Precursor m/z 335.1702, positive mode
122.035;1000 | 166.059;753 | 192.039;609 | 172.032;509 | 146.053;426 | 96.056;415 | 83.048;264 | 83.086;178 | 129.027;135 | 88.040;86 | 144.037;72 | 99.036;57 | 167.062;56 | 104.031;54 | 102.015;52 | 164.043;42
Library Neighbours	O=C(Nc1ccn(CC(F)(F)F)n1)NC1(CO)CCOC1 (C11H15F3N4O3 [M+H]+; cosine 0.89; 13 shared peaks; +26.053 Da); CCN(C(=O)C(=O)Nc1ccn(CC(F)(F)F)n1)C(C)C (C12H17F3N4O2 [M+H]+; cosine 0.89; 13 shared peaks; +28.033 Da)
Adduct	[M+H]+
Candidate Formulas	C16H30O3S2 (-2.1 ppm), C14H21F3N4O2 (+3.8 ppm), C12H18N10O2 (+4.5 ppm), C13H25F3O6 (+7.8 ppm); 35 CHNOPSFCl formulas within 10 ppm
Formula	C14H21F3N4O2
Groups	alcohol, urea, pyrazole, trifluoromethyl
Name	1-cyclohexyl-1-(2-hydroxyethyl)-3-[1-(2,2,2-trifluoroethyl)-1H-pyrazol-3-yl]urea
Smiles	O=C(Nc1ccn(CC(F)(F)F)n1)N(CCO)C1CCCCC1
Instrument	Bruker timsTOF Pro 2
Collision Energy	60 eV
